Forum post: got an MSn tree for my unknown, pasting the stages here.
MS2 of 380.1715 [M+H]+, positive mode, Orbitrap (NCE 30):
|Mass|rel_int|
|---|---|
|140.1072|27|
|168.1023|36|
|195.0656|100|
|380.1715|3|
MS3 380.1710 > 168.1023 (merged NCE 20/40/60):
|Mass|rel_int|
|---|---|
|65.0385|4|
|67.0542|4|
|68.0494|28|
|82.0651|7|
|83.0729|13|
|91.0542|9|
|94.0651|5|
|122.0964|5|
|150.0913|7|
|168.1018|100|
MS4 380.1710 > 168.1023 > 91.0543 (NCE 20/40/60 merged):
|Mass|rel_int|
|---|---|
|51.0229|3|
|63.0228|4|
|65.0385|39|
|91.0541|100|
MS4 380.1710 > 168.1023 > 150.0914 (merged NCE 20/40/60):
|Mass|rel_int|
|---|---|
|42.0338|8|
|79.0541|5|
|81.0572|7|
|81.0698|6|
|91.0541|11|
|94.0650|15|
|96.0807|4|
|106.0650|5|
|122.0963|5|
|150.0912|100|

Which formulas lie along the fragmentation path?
C19H26NO7+ -(C10H12O5)-> C9H14NO2+ -(C2H7NO2)-> C7H7+
C19H26NO7+ -(C10H12O5)-> C9H14NO2+ -(H2O)-> C9H12NO+
1. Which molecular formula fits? C19H25NO7
2. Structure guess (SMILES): COc1cc(C(=O)OC2(C(=O)O)CC3CCC(C2)N3C)cc(OC)c1OC
